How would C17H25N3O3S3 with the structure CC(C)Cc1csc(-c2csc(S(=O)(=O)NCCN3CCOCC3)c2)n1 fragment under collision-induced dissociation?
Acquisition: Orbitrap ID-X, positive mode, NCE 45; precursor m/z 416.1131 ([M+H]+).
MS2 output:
| m/z | rel. int. | ion |
|---|---|---|
| 114.0911 | 999 | C6H12NO+ |
| 100.0755 | 271 | C5H10NO+ |
| 222.0407 | 181 | C11H12NS2+ |
| 70.0649 | 165 | C4H8N+ |
| 329.0448 | 133 | C13H17N2O2S3+ |
| 416.1130 | 124 | C17H26N3O3S3+ |
| 84.0806 | 88 | C5H10N+ |
| 193.0641 | 78 | C6H13N2O3S+ |
| 88.0755 | 64 | C4H10NO+ |
| 179.9935 | 52 | C8H6NS2+ |
| 288.0179 | 31 | C11H14NO2S3+ |
| 224.0560 | 28 | C11H14NS2+ |
